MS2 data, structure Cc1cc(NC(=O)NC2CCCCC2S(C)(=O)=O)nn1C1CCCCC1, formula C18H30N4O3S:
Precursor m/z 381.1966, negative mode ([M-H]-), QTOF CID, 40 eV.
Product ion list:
63.961 10
78.986 94
95.049 84
178.104 6
178.134 33
202.054 100
221.140 10
254.119 3
Ion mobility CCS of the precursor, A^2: 201.1
